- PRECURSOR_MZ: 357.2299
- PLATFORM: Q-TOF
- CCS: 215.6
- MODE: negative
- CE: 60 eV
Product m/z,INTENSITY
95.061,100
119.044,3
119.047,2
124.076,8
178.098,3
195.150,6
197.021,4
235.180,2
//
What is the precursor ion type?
[M-H]-
Neutral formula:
C20H30N4O2
Peak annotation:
195.150 C11H19N2O-; 178.098 C9H12N3O-; 124.076 C7H10NO-; 95.061 C5H7N2-
Which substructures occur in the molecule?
amide; imidazole
What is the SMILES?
Cc1nc(C(=O)N2CC(C)CN(C(=O)C3(C4CC4)CC3)CC2C)c(C)[nH]1
